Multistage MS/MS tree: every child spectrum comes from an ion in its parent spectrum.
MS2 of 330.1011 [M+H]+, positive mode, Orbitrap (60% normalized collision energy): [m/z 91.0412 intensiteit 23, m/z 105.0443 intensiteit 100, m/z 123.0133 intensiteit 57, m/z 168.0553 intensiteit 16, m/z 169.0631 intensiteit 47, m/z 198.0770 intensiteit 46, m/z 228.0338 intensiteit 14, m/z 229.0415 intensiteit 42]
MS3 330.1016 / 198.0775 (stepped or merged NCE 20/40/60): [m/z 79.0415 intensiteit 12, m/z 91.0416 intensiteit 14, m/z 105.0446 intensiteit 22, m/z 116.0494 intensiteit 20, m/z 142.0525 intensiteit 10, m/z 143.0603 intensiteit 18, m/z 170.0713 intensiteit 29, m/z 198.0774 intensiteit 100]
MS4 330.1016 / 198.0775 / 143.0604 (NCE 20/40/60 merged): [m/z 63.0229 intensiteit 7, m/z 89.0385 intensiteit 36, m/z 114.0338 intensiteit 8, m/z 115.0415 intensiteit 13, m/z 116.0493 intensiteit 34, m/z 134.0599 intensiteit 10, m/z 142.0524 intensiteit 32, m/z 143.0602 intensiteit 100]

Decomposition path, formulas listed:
C15H16N5O2S+, minus C5H8O2S gives C10H8N5+, minus CHN3 gives C9H7N2+
What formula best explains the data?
C15H15N5O2S
Output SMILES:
CCOC(=O)C(C)Sc1ccc2nnc(-c3cccnc3)n2n1
